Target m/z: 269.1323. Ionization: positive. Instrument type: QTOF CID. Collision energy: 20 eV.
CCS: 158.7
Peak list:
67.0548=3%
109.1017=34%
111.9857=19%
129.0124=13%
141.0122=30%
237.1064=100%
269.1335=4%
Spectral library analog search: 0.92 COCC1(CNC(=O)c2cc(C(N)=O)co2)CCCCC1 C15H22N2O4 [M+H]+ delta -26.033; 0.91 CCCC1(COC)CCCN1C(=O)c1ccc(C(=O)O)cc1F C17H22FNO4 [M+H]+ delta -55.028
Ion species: [M+H]+
Empirical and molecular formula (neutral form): C13H20N2O2S
What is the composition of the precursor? C13H21N2O2S+
SMILES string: CCCC1(COC)CCCN1C(=O)c1cscn1
